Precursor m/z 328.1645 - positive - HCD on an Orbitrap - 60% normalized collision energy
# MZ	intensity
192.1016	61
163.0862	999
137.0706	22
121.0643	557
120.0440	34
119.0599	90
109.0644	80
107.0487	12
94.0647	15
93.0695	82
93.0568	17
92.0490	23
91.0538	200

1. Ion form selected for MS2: [M+H]+
2. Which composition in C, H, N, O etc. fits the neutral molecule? C18H21N3O3
3. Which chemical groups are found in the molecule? amide, methoxy, benzene ring
4. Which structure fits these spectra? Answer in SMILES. COc1ccccc1CC(=O)NCCn1nc(C2CC2)ccc1=O
